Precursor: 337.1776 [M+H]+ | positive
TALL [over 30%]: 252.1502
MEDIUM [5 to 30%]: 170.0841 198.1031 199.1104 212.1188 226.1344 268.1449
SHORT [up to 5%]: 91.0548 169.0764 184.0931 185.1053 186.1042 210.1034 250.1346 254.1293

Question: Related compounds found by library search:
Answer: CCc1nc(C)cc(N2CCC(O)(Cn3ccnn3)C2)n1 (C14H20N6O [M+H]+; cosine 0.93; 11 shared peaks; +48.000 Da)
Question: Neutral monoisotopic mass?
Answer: 336.1699
Question: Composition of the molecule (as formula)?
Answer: C18H20N6O
Question: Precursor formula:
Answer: C18H21N6O+
Question: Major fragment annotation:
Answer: 268.1449 C16H18N3O+; 254.1293 C15H16N3O+; 252.1502 C16H18N3+; 226.1344 C14H16N3+; 212.1188 C13H14N3+; 198.1031 C12H12N3+; 170.0841 C11H10N2+; 169.0764 C11H9N2+
Question: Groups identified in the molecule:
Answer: alcohol; benzene ring; pyrrolidine; pyrimidine
Question: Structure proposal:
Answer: OC1(Cn2ccnn2)CCN(c2ccnc(Cc3ccccc3)n2)C1
Question: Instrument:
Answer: Bruker timsTOF Pro 2
Question: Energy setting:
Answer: 40 eV
Question: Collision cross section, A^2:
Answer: 184.6
